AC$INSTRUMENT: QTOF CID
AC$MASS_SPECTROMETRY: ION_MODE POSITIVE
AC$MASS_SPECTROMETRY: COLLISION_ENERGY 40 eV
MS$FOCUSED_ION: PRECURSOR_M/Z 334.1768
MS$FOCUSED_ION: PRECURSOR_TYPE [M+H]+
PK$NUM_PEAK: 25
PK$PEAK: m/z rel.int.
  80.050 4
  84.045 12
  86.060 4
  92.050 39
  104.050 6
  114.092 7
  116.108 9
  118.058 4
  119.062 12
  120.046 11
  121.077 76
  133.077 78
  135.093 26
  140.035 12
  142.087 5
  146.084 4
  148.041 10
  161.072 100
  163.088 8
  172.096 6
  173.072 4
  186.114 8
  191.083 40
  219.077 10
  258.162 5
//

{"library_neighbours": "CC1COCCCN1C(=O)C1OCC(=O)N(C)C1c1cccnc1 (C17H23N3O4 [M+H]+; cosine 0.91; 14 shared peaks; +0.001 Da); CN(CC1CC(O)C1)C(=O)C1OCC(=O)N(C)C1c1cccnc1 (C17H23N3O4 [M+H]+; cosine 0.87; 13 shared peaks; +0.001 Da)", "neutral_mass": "333.1689", "candidate_formulas": "C17H29ClFNS (+0.6 ppm), C17H23N3O4 (+2.0 ppm), C16H28ClNO4 (-3.5 ppm), C12H24ClN7O2 (+4.6 ppm), C17H26ClF2NO (+7.3 ppm); 31 CHNOPSFCl formulas within 10 ppm", "formula": "C17H23N3O4", "fragments": "161.072 C9H9N2O+; 133.077 C8H9N2+; 121.077 C7H9N2+", "name": "rac-(5R,6S)-4-methyl-6-(2-methyl-1,4-oxazepane-4-carbonyl)-5-(pyridin-3-yl)morpholin-3-one", "smiles": "CC1CN(C(=O)C2OCC(=O)N(C)C2c2cccnc2)CCCO1"}
